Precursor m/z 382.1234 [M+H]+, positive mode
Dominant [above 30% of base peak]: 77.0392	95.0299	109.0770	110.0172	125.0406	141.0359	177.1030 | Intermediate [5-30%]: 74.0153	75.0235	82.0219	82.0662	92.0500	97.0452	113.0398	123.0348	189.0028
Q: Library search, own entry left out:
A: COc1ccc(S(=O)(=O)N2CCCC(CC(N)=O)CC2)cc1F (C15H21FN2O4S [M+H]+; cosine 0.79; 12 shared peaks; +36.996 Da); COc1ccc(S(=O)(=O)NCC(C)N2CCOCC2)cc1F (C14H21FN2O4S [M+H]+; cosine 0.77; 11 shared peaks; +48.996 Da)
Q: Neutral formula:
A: C17H20FN3O4S
Q: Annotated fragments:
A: 189.0028 C7H6FO3S+; 125.0406 C7H6FO+; 113.0398 C6H6FO+; 97.0452 C6H6F+; 95.0299 C6H4F+; 82.0662 C5H8N+; 82.0219 C5H3F+; 75.0235 C6H3+
Q: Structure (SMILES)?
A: C1CC1c1nc(C2(NS(=O)(=O)c3ccc(OC)c(F)c3)CCCC2)no1
Q: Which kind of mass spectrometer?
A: Bruker timsTOF Pro 2
Q: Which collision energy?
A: 60 eV
Q: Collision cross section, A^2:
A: 186.4
